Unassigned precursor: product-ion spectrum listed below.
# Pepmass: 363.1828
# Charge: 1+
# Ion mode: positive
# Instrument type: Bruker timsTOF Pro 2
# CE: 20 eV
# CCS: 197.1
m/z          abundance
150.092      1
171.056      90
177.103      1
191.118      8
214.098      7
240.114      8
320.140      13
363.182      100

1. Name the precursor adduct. [M+H]+
2. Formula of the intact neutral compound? C21H22N4O2
3. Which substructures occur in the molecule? amide; methoxy; aniline nitrogen; benzene ring; piperazine; pyrazole
4. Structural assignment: COc1ccccc1N1CCN(C(=O)c2cnn(-c3ccccc3)c2)CC1
